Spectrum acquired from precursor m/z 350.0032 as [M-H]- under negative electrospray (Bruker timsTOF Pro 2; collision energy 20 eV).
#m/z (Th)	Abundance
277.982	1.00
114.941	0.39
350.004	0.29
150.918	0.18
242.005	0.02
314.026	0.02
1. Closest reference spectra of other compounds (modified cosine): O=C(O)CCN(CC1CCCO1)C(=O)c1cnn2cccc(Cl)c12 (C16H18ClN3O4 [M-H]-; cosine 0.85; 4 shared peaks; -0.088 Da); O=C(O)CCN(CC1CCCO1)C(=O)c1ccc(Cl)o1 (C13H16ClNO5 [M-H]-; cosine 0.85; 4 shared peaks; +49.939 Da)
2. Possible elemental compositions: C13H15Cl2NO4S (+1.7 ppm), C10H11FN3O6PS (+4.1 ppm), C11H8F3N3O5S (-9.1 ppm); 126 CHNOPSFCl formulas within 10 ppm
3. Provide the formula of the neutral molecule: C13H15Cl2NO4S
4. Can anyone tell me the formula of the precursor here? C13H14Cl2NO4S-
5. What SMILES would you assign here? O=C(O)CCN(C(=O)c1cc(Cl)sc1Cl)C1CCOCC1
